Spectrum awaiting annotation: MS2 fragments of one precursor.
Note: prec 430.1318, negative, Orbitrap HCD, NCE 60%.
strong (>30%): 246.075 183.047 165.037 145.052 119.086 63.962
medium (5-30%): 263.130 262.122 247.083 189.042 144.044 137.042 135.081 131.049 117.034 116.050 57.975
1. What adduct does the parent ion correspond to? [M-H]-
2. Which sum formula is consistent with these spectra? C22H25NO6S
3. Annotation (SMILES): COCCOC(=O)c1c(C)oc2ccc(NS(=O)(=O)c3c(C)cc(C)cc3C)cc12
